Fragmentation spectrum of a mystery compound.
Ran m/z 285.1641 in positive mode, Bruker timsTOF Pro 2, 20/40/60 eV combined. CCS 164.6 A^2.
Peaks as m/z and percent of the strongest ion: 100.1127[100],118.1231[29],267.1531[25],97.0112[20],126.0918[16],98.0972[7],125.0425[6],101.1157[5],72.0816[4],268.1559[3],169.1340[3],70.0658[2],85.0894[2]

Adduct [M+H]+ -> M = 285.1641 - 1.0073 = 284.1568 Da
Candidate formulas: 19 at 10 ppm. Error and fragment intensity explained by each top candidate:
C14H24N2O2S +3.4 ppm, 96%
C11H22F2N2O4 +7.2 ppm, 77%
C7H21FN8OS +8.9 ppm, 85%
We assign C14H24N2O2S, which fits the MS/MS peaks best (+3.4 ppm; RDBE = 4).
Taking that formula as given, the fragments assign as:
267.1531 C14H23N2OS+, loss of water (H2O)
126.0918 C7H12NO+, loss of C7H13NOS
125.0425 C7H9S+, loss of C7H16N2O2
118.1231 C6H16NO+, loss of C8H9NOS
100.1127 C6H14N+, loss of C8H11NO2S
98.0972 C6H12N+, loss of C8H13NO2S
97.0112 C5H5S+, loss of C9H20N2O2
72.0816 C4H10N+, loss of C10H15NO2S
Annotation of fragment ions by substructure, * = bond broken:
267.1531 *C(C)(C)CN(CC)C(=O)NC(C)Cc1ccsc1
126.0918 *C(=O)N(CC)CC(*)(C)C
125.0425 *C(C)Cc1ccsc1
118.1231 *N(CC)CC(C)(C)O
Answer: C14H24N2O2S, CCN(CC(C)(C)O)C(=O)NC(C)Cc1ccsc1
